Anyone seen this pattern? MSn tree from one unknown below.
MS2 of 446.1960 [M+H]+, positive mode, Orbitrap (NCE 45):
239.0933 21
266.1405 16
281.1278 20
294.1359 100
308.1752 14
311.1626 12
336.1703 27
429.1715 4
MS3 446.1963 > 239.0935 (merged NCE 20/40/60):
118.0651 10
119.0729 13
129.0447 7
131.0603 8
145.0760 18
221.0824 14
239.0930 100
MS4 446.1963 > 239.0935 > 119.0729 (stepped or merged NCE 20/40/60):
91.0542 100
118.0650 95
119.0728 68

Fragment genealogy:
C20H28N7O3S+ -(C7H17N3O2S)-> C13H11N4O+ -(C5H2N3O)-> C8H9N+
Elemental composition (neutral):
C20H27N7O3S
Structural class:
Organoheterocyclic compounds > Diazinanes > Piperazines
What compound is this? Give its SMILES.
c1nc(Nc2ccc(N3CCN(S(=O)(=O)CC)CC3)cc2)nc(NC2CC2)c1C(N)=O
Assigned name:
Cerdulatinib
